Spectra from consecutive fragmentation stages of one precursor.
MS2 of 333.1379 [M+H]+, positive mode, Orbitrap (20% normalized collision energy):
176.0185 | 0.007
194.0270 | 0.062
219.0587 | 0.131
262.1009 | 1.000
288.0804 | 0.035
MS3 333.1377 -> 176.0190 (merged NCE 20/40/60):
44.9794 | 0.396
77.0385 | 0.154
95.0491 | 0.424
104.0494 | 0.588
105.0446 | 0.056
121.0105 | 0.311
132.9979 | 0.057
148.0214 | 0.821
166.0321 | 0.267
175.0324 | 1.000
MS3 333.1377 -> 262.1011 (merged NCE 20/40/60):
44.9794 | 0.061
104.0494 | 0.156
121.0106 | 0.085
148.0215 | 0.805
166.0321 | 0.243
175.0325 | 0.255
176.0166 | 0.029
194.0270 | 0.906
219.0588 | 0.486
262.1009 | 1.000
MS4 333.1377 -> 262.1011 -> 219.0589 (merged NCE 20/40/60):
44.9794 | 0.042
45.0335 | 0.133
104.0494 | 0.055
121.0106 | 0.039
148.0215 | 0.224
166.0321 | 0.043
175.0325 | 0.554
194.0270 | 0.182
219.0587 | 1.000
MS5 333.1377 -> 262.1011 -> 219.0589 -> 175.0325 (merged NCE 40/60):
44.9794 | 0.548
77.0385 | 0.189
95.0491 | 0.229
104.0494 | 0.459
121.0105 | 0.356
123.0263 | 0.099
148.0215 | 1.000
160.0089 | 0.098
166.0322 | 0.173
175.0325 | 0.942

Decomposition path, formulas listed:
C16H21N4O2S+ -(C3H5NO)-> C13H16N3OS+ -(C2H5N)-> C11H11N2OS+ -(C2H4O)-> C9H7N2S+
Formula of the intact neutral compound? C16H20N4O2S
Proposed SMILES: CCNC(=O)N1CCN(C(=O)c2nsc3ccc(C)cc23)CC1
